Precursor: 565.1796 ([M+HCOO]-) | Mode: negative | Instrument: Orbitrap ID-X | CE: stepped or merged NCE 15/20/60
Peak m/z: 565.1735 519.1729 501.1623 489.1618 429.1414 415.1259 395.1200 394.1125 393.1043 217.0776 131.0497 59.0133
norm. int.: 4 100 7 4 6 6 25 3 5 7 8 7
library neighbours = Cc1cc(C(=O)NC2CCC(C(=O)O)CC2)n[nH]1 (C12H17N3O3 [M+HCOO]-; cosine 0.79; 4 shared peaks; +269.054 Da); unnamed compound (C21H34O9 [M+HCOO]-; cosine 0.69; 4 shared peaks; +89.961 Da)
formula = C26H27F3N2O6
class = Indoles and derivatives / N-alkylindoles
smiles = CC(C)(CO)c1cc2cc(NC(=O)C3(c4ccc5c(c4)OC(F)(F)O5)CC3)c(F)cc2n1CC(O)CO
name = Tezacaftor
